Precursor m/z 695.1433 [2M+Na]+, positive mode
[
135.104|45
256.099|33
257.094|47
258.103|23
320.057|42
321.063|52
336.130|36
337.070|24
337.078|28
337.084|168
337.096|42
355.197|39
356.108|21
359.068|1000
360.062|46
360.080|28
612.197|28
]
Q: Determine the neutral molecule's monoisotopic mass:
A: 336.0780
Q: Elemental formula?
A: C15H16N2O5S
Q: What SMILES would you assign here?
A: COCC(=O)Nc1ccc(Oc2ccc(S(N)(=O)=O)cc2)cc1
Q: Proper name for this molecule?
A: 2-methoxy-N-[4-(4-sulfamoylphenoxy)phenyl]acetamide
Q: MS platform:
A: Bruker timsTOF Pro 2
Q: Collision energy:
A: stepped 20/40/60 eV
Q: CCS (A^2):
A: 257.6
